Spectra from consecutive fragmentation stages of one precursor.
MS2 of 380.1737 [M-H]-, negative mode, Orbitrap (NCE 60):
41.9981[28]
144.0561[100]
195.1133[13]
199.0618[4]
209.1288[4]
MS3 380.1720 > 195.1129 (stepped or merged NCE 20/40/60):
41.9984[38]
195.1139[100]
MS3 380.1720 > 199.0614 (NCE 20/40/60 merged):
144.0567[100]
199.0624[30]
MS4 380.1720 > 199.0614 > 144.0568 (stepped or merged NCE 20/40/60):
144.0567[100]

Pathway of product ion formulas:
C20H22N5O3- -(C10H7N3O)-> C10H15N2O2-
C20H22N5O3- -(C10H15NO2)-> C10H7N4O- -(C2HNO)-> C8H6N3-
{"formula": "C20H23N5O3", "smiles": "CC1CC(C)CC2(C1)NC(=O)N(CC(=O)Nc1ccc3nccnc3c1)C2=O"}
